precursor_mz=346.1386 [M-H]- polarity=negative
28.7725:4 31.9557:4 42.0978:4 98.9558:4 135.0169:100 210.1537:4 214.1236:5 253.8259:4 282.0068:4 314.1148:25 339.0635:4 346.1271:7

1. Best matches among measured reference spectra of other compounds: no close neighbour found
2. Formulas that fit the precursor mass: C15H20F3N3O3 (+0.6 ppm), C20H23ClFNO (+1.9 ppm), C10H18FN9O4 (-2.0 ppm), C12H22ClN7O3 (-4.0 ppm); 62 CHNOPSFCl formulas within 10 ppm
3. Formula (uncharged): C15H20F3N3O3
4. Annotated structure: COC(=O)C1(NC(=O)Cn2ccc(C(F)(F)F)n2)CCC(C)CC1
5. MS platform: Bruker timsTOF Pro 2
6. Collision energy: 20 eV
7. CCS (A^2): 187.3
